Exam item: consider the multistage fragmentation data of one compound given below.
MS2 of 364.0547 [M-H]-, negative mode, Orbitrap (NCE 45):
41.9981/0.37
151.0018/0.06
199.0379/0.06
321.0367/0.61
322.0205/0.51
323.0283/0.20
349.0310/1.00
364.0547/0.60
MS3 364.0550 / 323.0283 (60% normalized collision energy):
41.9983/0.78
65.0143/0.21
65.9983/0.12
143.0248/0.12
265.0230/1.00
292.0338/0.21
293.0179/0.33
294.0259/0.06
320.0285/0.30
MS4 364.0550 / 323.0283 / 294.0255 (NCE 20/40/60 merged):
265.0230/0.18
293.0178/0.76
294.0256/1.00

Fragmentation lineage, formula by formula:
C19H11FN3O2S-, minus C2H3N gives C17H8FN2O2S-, minus CHO gives C16H7FN2OS-
- Give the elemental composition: C19H12FN3O2S
- What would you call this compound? Afizagabar
- Annotated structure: CC1=NN=C(c2cc3c(F)cccc3s2)c2cc3oc(=O)[nH]c3cc2C1
